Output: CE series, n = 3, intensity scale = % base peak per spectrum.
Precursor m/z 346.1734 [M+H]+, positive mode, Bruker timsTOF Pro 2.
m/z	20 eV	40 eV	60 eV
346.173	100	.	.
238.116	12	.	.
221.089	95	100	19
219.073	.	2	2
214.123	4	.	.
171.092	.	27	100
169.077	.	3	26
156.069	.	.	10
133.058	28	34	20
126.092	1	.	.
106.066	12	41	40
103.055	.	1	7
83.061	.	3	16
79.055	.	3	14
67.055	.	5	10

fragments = 238.116 C12H14F2N3+, 221.089 C12H11F2N2+, 133.058 C5H7F2N2+, 106.066 C7H8N+, 83.061 C4H7N2+, 79.055 C6H7+
formula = C19H21F2N3O
smiles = O=C(CC1C=CCC1)NC(Cc1nccn1C(F)F)c1ccccc1
name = 2-(cyclopent-2-en-1-yl)-N-{2-[1-(difluoromethyl)-1H-imidazol-2-yl]-1-phenylethyl}acetamide
